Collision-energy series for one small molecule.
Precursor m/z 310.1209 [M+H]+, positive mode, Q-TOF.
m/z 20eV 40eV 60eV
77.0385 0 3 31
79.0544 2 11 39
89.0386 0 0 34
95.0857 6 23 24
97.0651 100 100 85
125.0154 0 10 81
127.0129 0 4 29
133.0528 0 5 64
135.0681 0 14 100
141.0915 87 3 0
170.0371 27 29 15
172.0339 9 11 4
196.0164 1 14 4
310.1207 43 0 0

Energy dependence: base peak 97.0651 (C6H9O+) at low CE -> 135.0681 (C8H9NO+) at high CE.
fragments	196.0164 C9H7ClNO2+, 170.0371 C8H9ClNO+, 141.0915 C8H13O2+, 135.0681 C8H9NO+, 133.0528 C8H7NO+, 125.0154 C7H6Cl+, 97.0651 C6H9O+, 95.0857 C7H11+
formula	C16H20ClNO3
smiles	O=C(CCC1CCCOC1)Nc1cc(Cl)cc2c1OCC2
